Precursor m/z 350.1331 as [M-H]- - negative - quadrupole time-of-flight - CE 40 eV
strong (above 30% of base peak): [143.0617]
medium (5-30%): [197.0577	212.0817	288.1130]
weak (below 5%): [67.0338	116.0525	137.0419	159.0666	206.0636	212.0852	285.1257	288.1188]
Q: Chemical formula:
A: C20H21N3OS
Q: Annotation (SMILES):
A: CSCc1ccc(C(=O)NC(C)c2ccc(-n3ccnc3)cc2)cc1
